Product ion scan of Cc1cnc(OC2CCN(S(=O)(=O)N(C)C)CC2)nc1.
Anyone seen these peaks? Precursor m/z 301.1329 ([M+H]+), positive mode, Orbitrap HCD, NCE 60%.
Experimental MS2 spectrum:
above 30% of base peak: [44.0493; 108.0110; 111.0549]
5-30%: [55.0540; 82.0648; 84.0804; 137.0376]
below 5%: [42.0337]
